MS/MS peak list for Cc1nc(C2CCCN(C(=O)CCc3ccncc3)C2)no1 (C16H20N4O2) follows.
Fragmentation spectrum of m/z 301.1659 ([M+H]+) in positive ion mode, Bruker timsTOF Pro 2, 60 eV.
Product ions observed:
77.0394 [9](C6H5+)  78.0347 [7](C5H4N+)  79.0552 [4]  80.0511 [3](C5H6N+)  84.0815 [3](C5H10N+)  93.0579 [2](C6H7N+)  106.0659 [100](C7H8N+)  109.0765 [4](C6H9N2+)  126.1034 [13](C6H12N3+)
